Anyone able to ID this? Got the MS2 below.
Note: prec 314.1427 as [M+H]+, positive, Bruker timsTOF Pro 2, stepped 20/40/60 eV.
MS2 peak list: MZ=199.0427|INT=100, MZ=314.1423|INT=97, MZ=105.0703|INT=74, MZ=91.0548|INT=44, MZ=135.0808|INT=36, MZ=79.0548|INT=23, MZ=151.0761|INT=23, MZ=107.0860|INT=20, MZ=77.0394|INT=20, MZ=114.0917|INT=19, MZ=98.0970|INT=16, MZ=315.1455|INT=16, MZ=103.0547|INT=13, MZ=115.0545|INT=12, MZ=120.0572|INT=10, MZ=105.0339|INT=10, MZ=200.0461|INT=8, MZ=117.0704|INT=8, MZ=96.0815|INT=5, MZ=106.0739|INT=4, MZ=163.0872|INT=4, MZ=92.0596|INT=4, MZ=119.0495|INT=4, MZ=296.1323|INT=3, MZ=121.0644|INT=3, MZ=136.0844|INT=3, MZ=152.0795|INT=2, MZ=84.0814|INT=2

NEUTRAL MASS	313.1348
PRECURSOR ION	C15H24NO4S+
FRAGMENTS	199.0427 C9H11O3S+; 135.0808 C9H11O+; 114.0917 C6H12NO+; 107.0860 C8H11+; 105.0703 C8H9+; 91.0548 C7H7+; 79.0548 C6H7+; 77.0394 C6H5+
DIAGNOSTIC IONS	77.0394 = phenyl
FORMULA	C15H23NO4S
RDBE	5
GROUPS	alcohol; methoxy; sulfonamide; benzene ring; pyrrolidine
SMILES	COc1ccc(S(=O)(=O)N2CC(C)C(CO)C2)c(C)c1C
